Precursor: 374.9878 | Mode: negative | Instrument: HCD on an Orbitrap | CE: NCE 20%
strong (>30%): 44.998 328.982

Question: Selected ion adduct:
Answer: [M+HCOO]-
Question: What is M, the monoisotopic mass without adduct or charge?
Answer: 329.9892
Question: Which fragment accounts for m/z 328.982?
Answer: C16H10BrO3-
Question: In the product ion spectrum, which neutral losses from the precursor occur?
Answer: CH2O2 (formic acid from the adduct) to 328.982
Question: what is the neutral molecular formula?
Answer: C16H11BrO3
Question: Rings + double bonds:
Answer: 11
Question: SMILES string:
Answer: Cc1oc2ccc(O)cc2c1C(=O)c1ccc(Br)cc1
